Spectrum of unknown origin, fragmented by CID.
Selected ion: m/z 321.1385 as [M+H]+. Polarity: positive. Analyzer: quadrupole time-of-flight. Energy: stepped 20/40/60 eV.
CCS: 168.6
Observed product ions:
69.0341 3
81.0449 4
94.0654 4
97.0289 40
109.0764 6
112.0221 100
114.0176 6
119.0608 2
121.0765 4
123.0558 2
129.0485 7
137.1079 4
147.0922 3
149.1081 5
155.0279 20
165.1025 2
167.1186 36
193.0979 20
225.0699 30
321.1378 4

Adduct [M+H]+ -> M = 321.1385 - 1.0073 = 320.1312 Da
Of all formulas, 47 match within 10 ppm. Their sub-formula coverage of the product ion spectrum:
C15H20N4O2S +1.6 ppm, 100%
C12H21FN4O3S -1.9 ppm, 100%
C13H25N2O3PS -3.5 ppm, 98%
Fragment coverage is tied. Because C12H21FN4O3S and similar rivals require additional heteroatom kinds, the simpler C15H20N4O2S is chosen (+1.6 ppm; RDBE 8).
Fragments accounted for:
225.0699 C10H13N2O2S+, loss of C5H8N2
193.0979 C10H13N2O2+, loss of C5H8N2S
167.1186 C9H15N2O+, loss of C6H6N2OS
155.0279 C6H7N2OS+, loss of C9H14N2O
129.0485 C5H9N2S+, loss of C10H12N2O2
112.0221 C5H6NS+, loss of C10H15N3O2
97.0289 C5H5O2+, loss of C10H16N4S
The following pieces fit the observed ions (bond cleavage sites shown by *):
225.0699 *C1OCCC1C(=O)NC(C)c1nccs1
193.0979 *C(=O)C1CCOC1c1cnn(CC)c1
167.1186 *C1CCOC1c1cnn(CC)c1
155.0279 *C(=O)NC(C)c1nccs1
The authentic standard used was (2S,3S)-2-(1-ethyl-1H-pyrazol-4-yl)-N-[1-(1,3-thiazol-2-yl)ethyl]oxolane-3-carboxamide, C15H20N4O2S, SMILES CCn1cc(C2OCCC2C(=O)NC(C)c2nccs2)cn1.
